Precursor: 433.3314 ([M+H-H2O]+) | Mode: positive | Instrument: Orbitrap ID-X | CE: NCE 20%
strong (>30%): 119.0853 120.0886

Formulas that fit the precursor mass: C23H42F4N4 (+0.3 ppm), C27H46O5 (+0.4 ppm), C25H48F2O2S (+0.8 ppm), C28H50S2 (-1.6 ppm), C24H47FO6 (-2.2 ppm); 15 CHNOPSFCl formulas within 5 ppm. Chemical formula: C27H46O5. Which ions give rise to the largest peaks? 119.0853 C9H11+. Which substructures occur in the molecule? carboxylic acid, alcohol, steroid-type tetracycle. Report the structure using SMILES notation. CCC1C(O)C2C(CC(O)C3(C)C(C(C)CC(C)C(=O)O)CCC23)C2(C)CCC(O)CC12.
